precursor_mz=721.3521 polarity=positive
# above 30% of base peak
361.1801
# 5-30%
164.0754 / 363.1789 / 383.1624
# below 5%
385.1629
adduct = [2M+H]+
neutral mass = 360.1719
formula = C16H28N2O5S
fragments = 164.0754 C6H14NO2S+
smiles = CC(NC(=O)NCC1CCCCS1(=O)=O)C1CC(C(=O)O)C1(C)C
instrument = Bruker timsTOF Pro 2
collision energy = 20 eV
ccs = 262.5
